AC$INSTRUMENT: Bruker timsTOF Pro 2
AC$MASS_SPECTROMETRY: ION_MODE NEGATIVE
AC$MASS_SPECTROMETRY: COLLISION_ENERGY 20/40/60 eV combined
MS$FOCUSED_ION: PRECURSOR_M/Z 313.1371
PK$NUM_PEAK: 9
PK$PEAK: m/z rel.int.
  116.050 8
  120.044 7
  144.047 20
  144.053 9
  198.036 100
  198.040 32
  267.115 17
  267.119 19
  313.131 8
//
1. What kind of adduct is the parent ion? [M-H]-
2. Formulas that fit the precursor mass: C15H20F2N2O3 (+0.6 ppm), C19H23O2P (+2.6 ppm), C13H25F2O4P (-4.7 ppm), C8H17F3N8O2 (+5.5 ppm); 40 CHNOPSFCl formulas within 10 ppm
3. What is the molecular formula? C15H20F2N2O3
4. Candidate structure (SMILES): CC1CN(C(=O)NCc2cccc(OC(F)F)c2)CC(C)O1
